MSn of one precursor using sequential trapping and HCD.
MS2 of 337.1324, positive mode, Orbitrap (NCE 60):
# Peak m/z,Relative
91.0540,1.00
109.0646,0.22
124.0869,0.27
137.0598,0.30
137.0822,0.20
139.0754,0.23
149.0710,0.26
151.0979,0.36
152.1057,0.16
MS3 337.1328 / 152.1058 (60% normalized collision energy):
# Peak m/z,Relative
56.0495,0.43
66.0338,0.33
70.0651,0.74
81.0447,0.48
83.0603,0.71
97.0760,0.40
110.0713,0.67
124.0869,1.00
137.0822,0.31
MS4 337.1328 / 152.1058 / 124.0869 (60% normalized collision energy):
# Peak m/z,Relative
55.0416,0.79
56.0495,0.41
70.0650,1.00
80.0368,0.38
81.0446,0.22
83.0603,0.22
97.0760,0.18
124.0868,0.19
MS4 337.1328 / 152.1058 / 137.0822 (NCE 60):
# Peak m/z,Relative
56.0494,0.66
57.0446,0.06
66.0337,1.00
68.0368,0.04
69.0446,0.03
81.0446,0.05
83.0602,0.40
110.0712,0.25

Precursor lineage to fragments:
C15H21N4O3S+, minus C8H9O3S gives C7H12N4+, minus CH2N gives C6H10N3+
C15H21N4O3S+, minus C8H9O3S gives C7H12N4+, minus CH3 gives C6H9N4+
Which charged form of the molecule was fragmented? [M+H]+. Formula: C15H20N4O3S. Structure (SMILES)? COc1ccc(S(=O)(=O)NCc2nccc(N(C)C)n2)cc1C.
